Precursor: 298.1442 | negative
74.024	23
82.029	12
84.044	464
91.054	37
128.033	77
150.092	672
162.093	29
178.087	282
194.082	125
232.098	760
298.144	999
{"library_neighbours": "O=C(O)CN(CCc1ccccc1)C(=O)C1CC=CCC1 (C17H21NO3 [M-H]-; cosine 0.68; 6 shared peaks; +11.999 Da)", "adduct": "[M-H]-", "neutral_mass": "299.1521", "candidate_formulas": "C8H19F2N7O3 (-0.9 ppm), C18H21NO3 (-2.2 ppm), C13H24F3NOS (-5.3 ppm), C19H19F2N (+9.8 ppm); 26 CHNOPSFCl formulas within 10 ppm", "formula": "C18H21NO3", "fragments": "232.098 C13H14NO3-; 150.092 C9H12NO-; 84.044 C4H6NO-", "diagnostic_ions": "74.024 = glycinate", "groups": "carboxylic acid; amide; benzene ring", "smiles": "c1ccc(CCN(CC(=O)O)C(=O)C2CC3C=CC2C3)cc1", "instrument": "Bruker timsTOF Pro 2", "collision_energy": "20/40/60 eV combined", "ccs": "188.5"}
